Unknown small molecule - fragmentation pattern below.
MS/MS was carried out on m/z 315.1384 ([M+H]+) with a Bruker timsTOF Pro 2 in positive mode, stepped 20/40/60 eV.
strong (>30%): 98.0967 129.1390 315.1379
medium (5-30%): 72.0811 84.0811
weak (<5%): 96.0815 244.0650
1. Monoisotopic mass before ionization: 314.1300
2. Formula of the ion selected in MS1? C14H23N2O4S+
3. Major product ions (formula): 129.1390 C7H17N2+; 98.0967 C6H12N+; 84.0811 C5H10N+
4. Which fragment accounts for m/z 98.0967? C6H12N+
5. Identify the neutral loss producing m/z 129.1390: C7H6O4S
6. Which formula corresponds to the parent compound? C14H22N2O4S
7. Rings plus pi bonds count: 5
8. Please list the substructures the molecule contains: phenol; methoxy; tertiary amine; sulfonamide; benzene ring; pyrrolidine
9. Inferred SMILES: COc1cccc(O)c1S(=O)(=O)N(C)CCN1CCCC1
